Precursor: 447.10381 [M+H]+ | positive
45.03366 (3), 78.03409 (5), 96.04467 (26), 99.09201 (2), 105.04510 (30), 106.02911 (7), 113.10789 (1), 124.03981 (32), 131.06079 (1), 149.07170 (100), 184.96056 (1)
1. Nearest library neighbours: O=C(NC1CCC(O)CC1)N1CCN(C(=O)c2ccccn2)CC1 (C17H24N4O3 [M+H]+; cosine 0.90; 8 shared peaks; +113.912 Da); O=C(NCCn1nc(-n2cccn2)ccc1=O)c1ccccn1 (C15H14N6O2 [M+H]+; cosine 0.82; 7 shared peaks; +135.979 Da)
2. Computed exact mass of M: 446.0954
3. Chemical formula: C20H23BrN4O3
4. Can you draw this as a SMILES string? O=C(NCCN1CCN(C(=O)COc2ccc(Br)cc2)CC1)c1ccccn1
5. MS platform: Orbitrap ID-X
6. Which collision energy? NCE 60%
